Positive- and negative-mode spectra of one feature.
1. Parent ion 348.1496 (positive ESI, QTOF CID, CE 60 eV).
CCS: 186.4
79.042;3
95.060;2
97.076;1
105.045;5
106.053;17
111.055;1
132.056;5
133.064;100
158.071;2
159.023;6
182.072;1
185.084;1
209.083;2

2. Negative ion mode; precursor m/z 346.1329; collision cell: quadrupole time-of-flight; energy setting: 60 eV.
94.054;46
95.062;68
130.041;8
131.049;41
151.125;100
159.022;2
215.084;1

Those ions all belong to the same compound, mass 347.1423 from 348.1496 as [M+H]+, 347.1402 from 346.1329 as [M-H]-.
formula: C16H21N5O2S
fragments: from the [M+H]+ precursor, 159.023 C5H7N2O2S+; 132.056 C7H6N3+
smiles: Cc1nn(C(C)(C)C)c(C)c1S(=O)(=O)Nc1cccc2[nH]cnc12
name: N-(1H-1,3-benzodiazol-4-yl)-1-tert-butyl-3,5-dimethyl-1H-pyrazole-4-sulfonamide
